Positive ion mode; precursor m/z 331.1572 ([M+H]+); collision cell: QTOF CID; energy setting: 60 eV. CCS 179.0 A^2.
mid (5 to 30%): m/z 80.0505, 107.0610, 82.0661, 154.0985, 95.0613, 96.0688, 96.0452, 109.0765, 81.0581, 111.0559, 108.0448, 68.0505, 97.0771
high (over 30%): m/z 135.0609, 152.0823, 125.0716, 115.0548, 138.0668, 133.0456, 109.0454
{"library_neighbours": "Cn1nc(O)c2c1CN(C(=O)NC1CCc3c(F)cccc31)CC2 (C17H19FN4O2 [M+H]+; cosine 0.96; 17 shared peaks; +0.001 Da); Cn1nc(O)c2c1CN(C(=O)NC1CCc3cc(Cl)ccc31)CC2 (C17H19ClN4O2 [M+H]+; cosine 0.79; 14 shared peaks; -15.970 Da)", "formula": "C17H19FN4O2", "precursor_ion": "C17H20FN4O2+", "rdbe": "10", "groups": "urea; benzene ring; pyrazole; aryl fluoride", "smiles": "Cn1nc(O)c2c1CN(C(=O)NC1CCc3cc(F)ccc31)CC2", "name": "N-(5-fluoro-2,3-dihydro-1H-inden-1-yl)-3-hydroxy-1-methyl-1H,4H,5H,6H,7H-pyrazolo[3,4-c]pyridine-6-carboxamide"}
